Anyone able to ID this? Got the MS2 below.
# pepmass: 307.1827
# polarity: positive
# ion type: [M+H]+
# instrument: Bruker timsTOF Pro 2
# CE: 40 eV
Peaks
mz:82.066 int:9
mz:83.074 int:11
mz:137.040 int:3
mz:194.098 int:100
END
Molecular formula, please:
C17H23FN2O2
Tentative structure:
C1CCCN(C(=O)CN2CCC(Oc3cccc(F)c3)C2)C1
